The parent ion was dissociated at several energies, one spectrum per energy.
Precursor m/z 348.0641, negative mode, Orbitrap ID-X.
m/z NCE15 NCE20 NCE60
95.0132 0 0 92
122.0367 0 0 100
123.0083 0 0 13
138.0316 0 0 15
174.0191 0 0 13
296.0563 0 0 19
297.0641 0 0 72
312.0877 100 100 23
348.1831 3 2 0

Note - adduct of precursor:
[M+Cl]-
Assign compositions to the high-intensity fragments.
312.0877 C17H14NO5-, 297.0641 C16H11NO5-, 296.0563 C16H10NO5-, 174.0191 C9H4NO3-
Which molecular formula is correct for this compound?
C17H15NO5
What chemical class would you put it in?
Organoheterocyclic compounds > Isocoumarans
Can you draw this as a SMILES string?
COc1cc(OC)cc(C(=O)Nc2ccc3c(c2)COC3=O)c1
